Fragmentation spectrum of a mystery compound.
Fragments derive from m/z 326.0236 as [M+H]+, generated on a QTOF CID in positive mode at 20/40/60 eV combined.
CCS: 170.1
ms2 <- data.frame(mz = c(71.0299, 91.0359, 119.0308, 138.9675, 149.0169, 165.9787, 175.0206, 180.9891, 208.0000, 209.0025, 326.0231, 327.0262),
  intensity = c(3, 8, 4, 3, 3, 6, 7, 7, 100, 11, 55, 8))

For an [M+H]+ ion, the uncharged species has mass 326.0236 - 1.0073 = 325.0163 Da.
Formula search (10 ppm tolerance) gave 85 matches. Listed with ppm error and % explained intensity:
C10H10F2NO7P +0.1 ppm, 95%
C11H10ClF2NO6 -0.5 ppm, 95%
C9H6F3N3O7 +1.7 ppm, 95%
C13H9F2N3OS2 +2.5 ppm, 95%
C10H5ClF5N5 +3.0 ppm, 95%
Equally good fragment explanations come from C13H9F2N3OS2 and C9H6F3N3O7. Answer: C13H9F2N3OS2, with +2.5 ppm error and RDBE 10.
Identify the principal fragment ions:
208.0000 C8H6N3S2+, loss of C5H4F2O
119.0308 C5H5F2O+, loss of C8H5N3S2
91.0359 C4H5F2+, loss of C9H5N3OS2
Substructures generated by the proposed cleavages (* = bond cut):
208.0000 *Nc1nc2ccc3scnc3c2s1
119.0308 *C(=O)C1CC(F)(F)C1
91.0359 *C1CC(F)(F)C1
Output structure O=C(Nc1nc2ccc3scnc3c2s1)C1CC(F)(F)C1, formula C13H9F2N3OS2.
